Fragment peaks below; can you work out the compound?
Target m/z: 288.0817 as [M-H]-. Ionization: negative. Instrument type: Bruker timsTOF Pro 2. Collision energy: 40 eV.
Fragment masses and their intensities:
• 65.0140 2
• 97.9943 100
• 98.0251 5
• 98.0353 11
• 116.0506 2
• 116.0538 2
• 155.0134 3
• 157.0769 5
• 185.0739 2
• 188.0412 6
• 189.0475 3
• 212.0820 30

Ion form [M-H]-; neutral M computed as 288.0817 + 1.0073 = 289.0890.
Taking C14H15N3O2S from the 41 candidates at 10 ppm (+1.7 ppm error, RDBE 9).
With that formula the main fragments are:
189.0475 C10H9N2S-, loss of C4H5NO2
188.0412 C10H8N2S-, loss of C4H6NO2
98.0251 C4H4NO2-, loss of C10H10N2S
97.9943 C3H2N2S-, loss of C11H12NO2
Substructure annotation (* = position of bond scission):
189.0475 *Nc1nc(Cc2ccccc2)cs1
188.0412 *Nc1nc(Cc2ccccc2)cs1
98.0251 *C(=O)CNC(C)=O
97.9943 *Nc1nc(*)cs1
Taken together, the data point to N-(4-benzyl-1,3-thiazol-2-yl)-2-acetamidoacetamide (C14H15N3O2S; CC(=O)NCC(=O)Nc1nc(Cc2ccccc2)cs1).
